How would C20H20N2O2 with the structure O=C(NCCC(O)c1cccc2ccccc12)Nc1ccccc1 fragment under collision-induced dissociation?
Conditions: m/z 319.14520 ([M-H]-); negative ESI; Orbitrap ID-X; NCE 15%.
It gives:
41.99801 742 CNO-
44.01366 999 CH2NO-
92.04989 102 C6H6N-
169.06505 998 C12H9O-
226.08637 759 C14H12NO2-
319.14435 75 C20H19N2O2-
